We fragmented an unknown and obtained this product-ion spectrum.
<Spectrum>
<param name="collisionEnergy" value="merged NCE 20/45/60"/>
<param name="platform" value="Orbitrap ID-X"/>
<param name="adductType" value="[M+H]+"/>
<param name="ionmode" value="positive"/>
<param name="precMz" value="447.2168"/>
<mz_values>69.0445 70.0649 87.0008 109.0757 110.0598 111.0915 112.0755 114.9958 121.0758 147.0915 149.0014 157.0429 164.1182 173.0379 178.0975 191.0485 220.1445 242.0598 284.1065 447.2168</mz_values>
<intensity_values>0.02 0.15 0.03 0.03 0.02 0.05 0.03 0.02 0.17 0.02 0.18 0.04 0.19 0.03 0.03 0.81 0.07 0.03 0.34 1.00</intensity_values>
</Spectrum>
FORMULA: C21H30N6O3S
SMILES: CC(C)n1cnc(S(=O)(=O)N2CCCC(C(=O)N3CCN(c4ccccn4)CC3)C2)c1
NAME: 1-(1-{[1-(PROPAN-2-YL)-1H-IMIDAZOL-4-YL]SULFONYL}PIPERIDINE-3-CARBONYL)-4-(PYRIDIN-2-YL)PIPERAZINE
